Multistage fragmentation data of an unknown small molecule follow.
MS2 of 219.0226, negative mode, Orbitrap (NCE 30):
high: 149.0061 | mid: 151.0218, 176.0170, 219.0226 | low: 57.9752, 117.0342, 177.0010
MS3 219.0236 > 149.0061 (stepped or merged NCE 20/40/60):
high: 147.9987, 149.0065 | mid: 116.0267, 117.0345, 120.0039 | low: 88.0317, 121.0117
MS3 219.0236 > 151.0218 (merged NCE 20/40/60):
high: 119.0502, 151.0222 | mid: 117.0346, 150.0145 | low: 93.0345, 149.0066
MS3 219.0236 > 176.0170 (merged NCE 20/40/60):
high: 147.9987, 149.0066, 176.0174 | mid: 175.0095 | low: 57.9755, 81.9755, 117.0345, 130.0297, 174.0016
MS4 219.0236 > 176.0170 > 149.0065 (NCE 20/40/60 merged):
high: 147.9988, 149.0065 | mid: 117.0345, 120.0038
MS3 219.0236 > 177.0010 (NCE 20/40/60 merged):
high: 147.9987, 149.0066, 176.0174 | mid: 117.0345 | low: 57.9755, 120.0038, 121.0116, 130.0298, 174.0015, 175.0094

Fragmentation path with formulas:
C10H7N2O2S- -(C2H2N2O)-> C8H5OS-
C10H7N2O2S- -(C2N2O)-> C8H7OS-
C10H7N2O2S- -(CHNO)-> C9H6NOS- -(CHN)-> C8H5OS-
C10H7N2O2S- -(CH2N2)-> C9H5O2S-
1. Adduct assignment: [M-H]-
2. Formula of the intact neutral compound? C10H8N2O2S
3. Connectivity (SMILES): c1cc(C=C2SC(N)=NC2=O)ccc1O
